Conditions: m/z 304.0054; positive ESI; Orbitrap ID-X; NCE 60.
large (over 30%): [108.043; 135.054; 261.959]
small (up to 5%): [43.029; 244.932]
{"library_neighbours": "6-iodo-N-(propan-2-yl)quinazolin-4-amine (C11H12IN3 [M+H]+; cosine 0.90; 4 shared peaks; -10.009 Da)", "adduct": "[M+H]+", "neutral_mass": "302.9981", "formula": "C8H10IN5", "fragments": "261.959 C5H5IN5+; 135.054 C5H5N5+", "neutral_losses": "C3H6 (propene) to 261.959", "smiles": "CC(C)n1nc(I)c2c(N)ncnc21"}
